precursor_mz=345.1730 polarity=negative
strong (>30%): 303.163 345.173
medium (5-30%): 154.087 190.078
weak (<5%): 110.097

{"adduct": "[M-H]-", "formula": "C18H23FN4O2", "precursor_ion": "C18H22FN4O2-", "fragments": "303.163 C16H20FN4O-; 190.078 C10H9FN3-; 154.087 C8H12NO2-", "groups": "amide; benzene ring; pyrazole; aryl fluoride", "name": "(2S)-2-acetamido-N-[1-(3-fluorophenyl)-5-methyl-1H-pyrazol-3-yl]-4-methylpentanamide", "smiles": "CC(=O)NC(CC(C)C)C(=O)Nc1cc(C)n(-c2cccc(F)c2)n1", "instrument": "Bruker timsTOF Pro 2", "collision_energy": "20 eV", "ccs": "203.8"}
